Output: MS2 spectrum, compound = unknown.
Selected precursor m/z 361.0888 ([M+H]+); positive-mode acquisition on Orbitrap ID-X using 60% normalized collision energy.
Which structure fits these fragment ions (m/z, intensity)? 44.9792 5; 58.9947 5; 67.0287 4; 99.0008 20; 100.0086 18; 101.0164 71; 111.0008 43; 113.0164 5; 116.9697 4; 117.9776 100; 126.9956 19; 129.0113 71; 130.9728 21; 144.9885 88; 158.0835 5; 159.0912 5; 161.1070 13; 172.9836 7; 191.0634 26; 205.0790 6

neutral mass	360.0827
formula	C15H16N6OS2
smiles	Cc1cc(C)c(-n2nnnc2SCC(=O)Nc2nccs2)c(C)c1
